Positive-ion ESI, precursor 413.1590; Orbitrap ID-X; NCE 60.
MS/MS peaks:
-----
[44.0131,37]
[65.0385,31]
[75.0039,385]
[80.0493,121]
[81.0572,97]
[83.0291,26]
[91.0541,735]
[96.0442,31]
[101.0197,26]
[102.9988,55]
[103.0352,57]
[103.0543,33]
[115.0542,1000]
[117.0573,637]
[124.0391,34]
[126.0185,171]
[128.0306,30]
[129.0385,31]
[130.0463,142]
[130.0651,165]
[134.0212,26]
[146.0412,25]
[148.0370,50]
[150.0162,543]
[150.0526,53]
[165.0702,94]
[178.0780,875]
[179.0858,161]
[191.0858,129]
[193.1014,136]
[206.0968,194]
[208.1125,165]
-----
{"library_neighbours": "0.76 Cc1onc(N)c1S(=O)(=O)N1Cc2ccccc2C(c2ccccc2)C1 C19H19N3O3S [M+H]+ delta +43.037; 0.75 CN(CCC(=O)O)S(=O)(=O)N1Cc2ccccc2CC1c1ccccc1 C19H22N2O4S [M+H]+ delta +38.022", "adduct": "[M+H]+", "candidate_formulas": "C11H24F4N6O4S (+0.3 ppm), C15H25F5O7 (-0.8 ppm), C22H19F3N4O (+1.5 ppm), C19H21ClN8O (-2.3 ppm), C16H21F5N4O3 (-4.0 ppm); 86 CHNOPSFCl formulas within 5 ppm", "formula": "C22H19F3N4O", "fragments": "208.1125 C15H14N+, 206.0968 C15H12N+, 193.1014 C15H13+, 191.0858 C15H11+, 179.0858 C14H11+, 130.0651 C9H8N+, 115.0542 C9H7+, 91.0541 C7H7+", "diagnostic_ions": "91.0541 = benzyl/tropylium", "rdbe": "14", "smiles": "FC(F)(F)c1c(C(=O)N2Cc3ccccc3C(c3ccccc3)C2)nnn1C1CC1"}
